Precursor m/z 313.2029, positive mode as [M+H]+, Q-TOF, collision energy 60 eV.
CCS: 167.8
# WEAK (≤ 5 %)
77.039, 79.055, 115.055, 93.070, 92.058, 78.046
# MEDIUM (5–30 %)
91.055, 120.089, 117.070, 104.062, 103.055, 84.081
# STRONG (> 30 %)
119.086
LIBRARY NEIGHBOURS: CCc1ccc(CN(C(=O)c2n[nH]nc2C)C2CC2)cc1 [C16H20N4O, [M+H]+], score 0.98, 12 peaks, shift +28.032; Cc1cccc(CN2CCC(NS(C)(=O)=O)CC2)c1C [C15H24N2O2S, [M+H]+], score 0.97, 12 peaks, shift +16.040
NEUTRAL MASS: 312.1950
FORMULA: C18H24N4O
RDBE: 9
SMILES: Cc1cc(C)ccc1CCC(=O)N1CCCC1Cn1ccnn1
